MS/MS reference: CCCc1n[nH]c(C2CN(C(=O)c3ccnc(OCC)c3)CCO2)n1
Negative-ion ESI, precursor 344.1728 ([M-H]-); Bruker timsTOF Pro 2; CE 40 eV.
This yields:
abundant (over 30%): [122.0613]
less abundant (5 to 30%): [93.0227, 94.0302, 124.0874, 152.0820, 166.0512]
low abundance (up to 5%): [95.0488, 136.0880, 150.0657]
CCS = 183.2
